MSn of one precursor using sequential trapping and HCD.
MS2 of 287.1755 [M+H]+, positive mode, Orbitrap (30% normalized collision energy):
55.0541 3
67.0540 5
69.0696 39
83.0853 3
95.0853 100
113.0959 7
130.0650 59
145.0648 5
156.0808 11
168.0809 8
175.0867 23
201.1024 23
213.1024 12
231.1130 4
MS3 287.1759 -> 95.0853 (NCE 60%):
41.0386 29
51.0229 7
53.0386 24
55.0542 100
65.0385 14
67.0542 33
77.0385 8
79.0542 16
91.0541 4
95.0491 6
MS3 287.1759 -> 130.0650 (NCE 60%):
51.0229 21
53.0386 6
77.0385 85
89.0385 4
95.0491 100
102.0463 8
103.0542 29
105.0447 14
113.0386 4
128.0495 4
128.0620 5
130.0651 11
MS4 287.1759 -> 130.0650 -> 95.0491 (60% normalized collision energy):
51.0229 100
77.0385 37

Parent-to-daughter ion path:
C17H23N2O2+ -(C10H12N2O2)-> C7H11+
C17H23N2O2+ -(C8H15NO2)-> C9H8N+
formula	C17H22N2O2
smiles	CC1(C)CC(NC(=O)Cn2ccc3ccccc32)CCO1
